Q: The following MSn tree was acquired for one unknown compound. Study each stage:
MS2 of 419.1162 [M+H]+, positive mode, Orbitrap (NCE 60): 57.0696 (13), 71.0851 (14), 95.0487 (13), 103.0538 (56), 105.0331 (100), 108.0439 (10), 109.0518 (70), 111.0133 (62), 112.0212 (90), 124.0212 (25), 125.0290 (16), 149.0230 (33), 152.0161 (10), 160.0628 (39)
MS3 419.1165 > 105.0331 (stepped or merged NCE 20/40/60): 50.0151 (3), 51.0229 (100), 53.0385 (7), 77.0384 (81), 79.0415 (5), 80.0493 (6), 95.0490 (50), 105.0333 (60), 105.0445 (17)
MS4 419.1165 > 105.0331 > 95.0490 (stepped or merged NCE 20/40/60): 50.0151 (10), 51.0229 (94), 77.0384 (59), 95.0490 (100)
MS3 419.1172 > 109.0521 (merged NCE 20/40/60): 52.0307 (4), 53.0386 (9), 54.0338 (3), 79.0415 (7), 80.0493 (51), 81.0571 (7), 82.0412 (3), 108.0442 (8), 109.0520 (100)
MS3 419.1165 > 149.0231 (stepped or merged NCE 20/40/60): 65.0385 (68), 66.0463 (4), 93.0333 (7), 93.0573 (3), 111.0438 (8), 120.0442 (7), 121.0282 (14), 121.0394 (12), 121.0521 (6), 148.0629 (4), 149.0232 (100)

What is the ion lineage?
C22H19N4O3S+ -(C15H14N4O2S)-> C7H5O+
C22H19N4O3S+ -(C16H12N3O2S)-> C6H7NO+
FORMULA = C22H18N4O3S
SMILES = O=C(CSc1ccncc1)Nc1ccc(OCc2nnc(-c3ccccc3)o2)cc1
NAME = N-{4-[(5-PHENYL-1,3,4-OXADIAZOL-2-YL)METHOXY]PHENYL}-2-(PYRIDIN-4-YLSULFANYL)ACETAMIDE
